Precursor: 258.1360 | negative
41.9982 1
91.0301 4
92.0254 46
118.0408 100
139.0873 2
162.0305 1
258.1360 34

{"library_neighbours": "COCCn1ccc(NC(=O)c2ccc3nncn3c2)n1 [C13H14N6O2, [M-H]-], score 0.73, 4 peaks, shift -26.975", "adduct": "[M-H]-", "neutral_mass": "259.1433", "candidate_formulas": "C13H17N5O (-0.1 ppm), C13H25NS2 (+1.7 ppm), C10H18FN5O2 (-4.5 ppm), C8H17F4N5 (+4.9 ppm)", "formula": "C13H17N5O", "fragments": "118.0408 C6H4N3-", "smiles": "CC1NCCCC1NC(=O)c1cnc2nccn2c1", "name": "rac-N-[(2R,3R)-2-methylpiperidin-3-yl]imidazo[1,2-a]pyrimidine-6-carboxamide", "instrument": "Orbitrap ID-X", "collision_energy": "stepped or merged NCE 20/30/60"}
